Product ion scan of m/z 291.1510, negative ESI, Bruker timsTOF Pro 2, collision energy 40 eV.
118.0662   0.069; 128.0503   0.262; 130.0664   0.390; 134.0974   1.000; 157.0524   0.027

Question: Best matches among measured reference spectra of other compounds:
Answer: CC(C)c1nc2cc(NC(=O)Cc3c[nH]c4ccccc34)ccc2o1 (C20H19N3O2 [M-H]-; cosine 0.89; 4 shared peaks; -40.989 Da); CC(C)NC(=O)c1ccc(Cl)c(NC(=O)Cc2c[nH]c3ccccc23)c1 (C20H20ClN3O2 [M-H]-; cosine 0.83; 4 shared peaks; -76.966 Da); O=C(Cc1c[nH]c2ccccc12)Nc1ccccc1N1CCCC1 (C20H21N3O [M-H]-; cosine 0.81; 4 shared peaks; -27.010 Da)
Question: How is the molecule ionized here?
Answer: [M-H]-
Question: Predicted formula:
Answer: C19H20N2O
Question: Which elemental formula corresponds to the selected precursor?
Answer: C19H19N2O-
Question: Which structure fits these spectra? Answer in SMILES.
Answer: CC(C)c1ccc(NC(=O)Cc2c[nH]c3ccccc23)cc1
